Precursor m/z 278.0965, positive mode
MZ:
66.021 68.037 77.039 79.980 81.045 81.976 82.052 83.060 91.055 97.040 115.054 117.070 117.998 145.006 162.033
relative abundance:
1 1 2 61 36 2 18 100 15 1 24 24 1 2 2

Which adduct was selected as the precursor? [M+H]+. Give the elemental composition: C13H15N3O2S. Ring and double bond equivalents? 8. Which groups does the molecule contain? sulfonamide; benzene ring; pyrazole. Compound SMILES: Cn1cc(S(=O)(=O)NC2CCc3ccccc32)cn1. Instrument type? Bruker timsTOF Pro 2. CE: 60 eV. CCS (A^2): 160.4.
